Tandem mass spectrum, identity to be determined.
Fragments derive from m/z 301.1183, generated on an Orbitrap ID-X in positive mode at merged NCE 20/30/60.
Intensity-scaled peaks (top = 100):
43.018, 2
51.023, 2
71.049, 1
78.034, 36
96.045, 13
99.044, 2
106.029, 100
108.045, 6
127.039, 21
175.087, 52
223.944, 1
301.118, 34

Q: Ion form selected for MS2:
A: [M+H]+
Q: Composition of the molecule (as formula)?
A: C16H16N2O4
Q: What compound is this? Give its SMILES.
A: Cc1cc(OC2CCN(C(=O)c3cccnc3)C2)cc(=O)o1
